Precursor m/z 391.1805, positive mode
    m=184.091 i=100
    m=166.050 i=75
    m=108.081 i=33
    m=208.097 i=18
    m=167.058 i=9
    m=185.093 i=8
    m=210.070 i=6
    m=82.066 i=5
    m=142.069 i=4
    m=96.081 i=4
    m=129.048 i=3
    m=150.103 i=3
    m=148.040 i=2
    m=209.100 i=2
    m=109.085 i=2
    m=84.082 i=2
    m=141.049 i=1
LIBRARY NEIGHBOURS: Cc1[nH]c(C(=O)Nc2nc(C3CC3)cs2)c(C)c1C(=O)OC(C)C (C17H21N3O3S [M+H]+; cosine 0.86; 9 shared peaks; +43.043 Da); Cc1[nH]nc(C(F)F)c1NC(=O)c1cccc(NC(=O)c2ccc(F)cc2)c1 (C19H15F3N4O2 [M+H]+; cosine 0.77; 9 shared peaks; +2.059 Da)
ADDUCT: [M+H]+
CANDIDATE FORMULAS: C19H23F5N2O (+0.4 ppm), C19H26N4O3S (+1.7 ppm), C19H31FO3S2 (+8.6 ppm); 104 CHNOPSFCl formulas within 10 ppm
FORMULA: C19H26N4O3S
FRAGMENTS: 210.070 C9H12N3OS+; 208.097 C11H14NO3+; 184.091 C8H14N3S+; 166.050 C8H8NO3+; 108.081 C7H10N+; 96.081 C6H10N+; 82.066 C5H8N+
GROUPS: ester; amide; secondary amine; piperidine; thiazole
SMILES: Cc1[nH]c(C(=O)Nc2ncc(C3CCNCC3)s2)c(C)c1C(=O)OC(C)C
INSTRUMENT: Bruker timsTOF Pro 2
COLLISION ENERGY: 40 eV
CCS: 208.8
